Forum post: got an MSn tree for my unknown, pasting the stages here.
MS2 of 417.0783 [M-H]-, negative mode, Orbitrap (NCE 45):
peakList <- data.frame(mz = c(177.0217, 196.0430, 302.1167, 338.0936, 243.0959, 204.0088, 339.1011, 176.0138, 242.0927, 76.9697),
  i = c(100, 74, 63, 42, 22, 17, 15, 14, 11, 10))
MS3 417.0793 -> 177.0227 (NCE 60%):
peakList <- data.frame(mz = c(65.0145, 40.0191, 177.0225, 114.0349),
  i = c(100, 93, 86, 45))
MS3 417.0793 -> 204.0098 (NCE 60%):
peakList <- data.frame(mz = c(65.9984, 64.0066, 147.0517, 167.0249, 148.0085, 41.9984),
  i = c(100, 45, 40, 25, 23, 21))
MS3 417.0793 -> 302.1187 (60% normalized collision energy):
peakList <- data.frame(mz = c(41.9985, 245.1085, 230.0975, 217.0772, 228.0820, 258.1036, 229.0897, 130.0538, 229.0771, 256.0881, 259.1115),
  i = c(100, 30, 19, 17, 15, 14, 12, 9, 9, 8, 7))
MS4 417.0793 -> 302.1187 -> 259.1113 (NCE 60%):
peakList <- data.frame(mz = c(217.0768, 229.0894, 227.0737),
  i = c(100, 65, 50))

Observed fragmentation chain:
C19H18ClN4O3S- -(C10H12N2O3S)-> C9H6ClN2-
C19H18ClN4O3S- -(CH4ClO2S)-> C18H14N4O- -(CHNO)-> C17H13N3-
- Deduce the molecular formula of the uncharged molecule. C19H19ClN4O3S
- SMILES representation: CC(NC(=O)c1cn[nH]c1-c1ccc(Cl)cc1)c1cccc(NS(C)(=O)=O)c1
